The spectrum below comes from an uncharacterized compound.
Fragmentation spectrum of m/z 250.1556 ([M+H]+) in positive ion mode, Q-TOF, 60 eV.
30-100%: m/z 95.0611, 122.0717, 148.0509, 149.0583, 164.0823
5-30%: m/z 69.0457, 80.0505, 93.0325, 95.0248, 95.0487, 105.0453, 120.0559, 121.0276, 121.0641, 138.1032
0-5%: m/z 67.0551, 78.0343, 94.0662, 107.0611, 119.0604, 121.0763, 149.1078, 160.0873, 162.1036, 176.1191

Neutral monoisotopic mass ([M+H]+): 250.1556 - 1.0073 = 249.1483 Da
10 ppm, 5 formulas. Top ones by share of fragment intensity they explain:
C13H19N3O2 +2.4 ppm, 100%
C11H24NO3P -4.2 ppm, 26%
C8H20ClN7 +5.8 ppm, 42%
The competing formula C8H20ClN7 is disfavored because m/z 176.1191, explained by C13H19N3O2 as C10H14N3+, is not a subformula ion of it.
Fragment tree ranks C13H19N3O2 first (+2.4 ppm, RDBE 6).
Diagnostic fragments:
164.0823 C8H10N3O+, loss of C5H10O
148.0509 C7H6N3O+, loss of C6H14O
122.0717 C6H8N3+, loss of C7H12O2
120.0559 C6H6N3+, loss of C7H14O2
105.0453 C6H5N2+, loss of C7H15NO2
95.0487 C6H7O+, loss of C7H13N3O
93.0325 C6H5O+, loss of C7H15N3O
Annotation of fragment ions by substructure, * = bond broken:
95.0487 *C(=O)C1CCCC1*
93.0325 *C(=O)C1CCCC1*
Formula C13H19N3O2 - structure CC(C)c1nccc(NC2CCCC2C(=O)O)n1.
